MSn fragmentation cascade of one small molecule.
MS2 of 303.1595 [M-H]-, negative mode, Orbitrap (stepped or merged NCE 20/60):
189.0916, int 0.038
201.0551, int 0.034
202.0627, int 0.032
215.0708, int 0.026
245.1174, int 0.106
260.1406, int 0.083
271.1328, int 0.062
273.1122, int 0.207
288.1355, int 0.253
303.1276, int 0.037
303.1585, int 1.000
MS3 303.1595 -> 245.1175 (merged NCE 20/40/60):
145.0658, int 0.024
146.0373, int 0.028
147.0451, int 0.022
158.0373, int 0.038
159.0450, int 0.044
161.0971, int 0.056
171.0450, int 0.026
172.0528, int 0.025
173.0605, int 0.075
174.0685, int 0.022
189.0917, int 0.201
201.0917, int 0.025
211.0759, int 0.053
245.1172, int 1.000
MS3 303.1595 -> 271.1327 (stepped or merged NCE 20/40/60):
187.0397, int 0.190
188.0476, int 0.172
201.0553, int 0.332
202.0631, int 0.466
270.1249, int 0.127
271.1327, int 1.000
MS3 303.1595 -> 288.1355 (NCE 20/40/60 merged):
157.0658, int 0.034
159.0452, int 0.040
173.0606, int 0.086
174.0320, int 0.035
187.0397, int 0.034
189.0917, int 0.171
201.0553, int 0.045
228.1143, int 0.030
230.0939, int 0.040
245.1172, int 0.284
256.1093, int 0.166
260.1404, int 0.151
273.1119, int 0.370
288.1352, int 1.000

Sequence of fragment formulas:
C18H23O4- -(C3H6O)-> C15H17O3-
C18H23O4- -(CH4O)-> C17H19O3-
C18H23O4- -(CH3)-> C17H20O4-
Which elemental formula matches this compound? C18H24O4
Ontology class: Prenol lipids / Diterpenoids
Structural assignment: O(C)c1cc2c(cc1O)C1(C)CCC(O)C(C)(C)C1CC2=O
Which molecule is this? 2,6-dihydroxy-7-methoxy-1,1,4a-trimethyl-3,4,10,10a-tetrahydro-2H-phenanthren-9-one
